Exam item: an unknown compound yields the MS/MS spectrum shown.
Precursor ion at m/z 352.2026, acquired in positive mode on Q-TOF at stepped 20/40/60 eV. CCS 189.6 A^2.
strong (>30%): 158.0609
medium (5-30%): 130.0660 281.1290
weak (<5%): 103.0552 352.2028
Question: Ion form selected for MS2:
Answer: [M+H]+
Question: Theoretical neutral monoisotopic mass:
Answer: 351.1947
Question: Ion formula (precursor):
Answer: C21H26N3O2+
Question: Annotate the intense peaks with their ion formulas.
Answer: 281.1290 C17H17N2O2+, 158.0609 C10H8NO+, 130.0660 C9H8N+
Question: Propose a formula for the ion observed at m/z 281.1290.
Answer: C17H17N2O2+
Question: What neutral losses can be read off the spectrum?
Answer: C4H9N (pyrrolidine) to 281.1290
Question: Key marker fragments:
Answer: 130.0660 = indolylmethyl (quinolinium)
Question: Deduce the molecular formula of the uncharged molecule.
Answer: C21H25N3O2
Question: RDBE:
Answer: 11
Question: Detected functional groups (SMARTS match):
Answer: amide; tertiary amine; benzene ring; indole; pyrrolidine; furan
Question: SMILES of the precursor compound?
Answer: Cc1ccc(C(CNC(=O)c2cn(C)c3ccccc23)N2CCCC2)o1
Question: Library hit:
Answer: 1-methyl-N-[2-(5-methylfuran-2-yl)-2-(pyrrolidin-1-yl)ethyl]-1H-indole-3-carboxamide
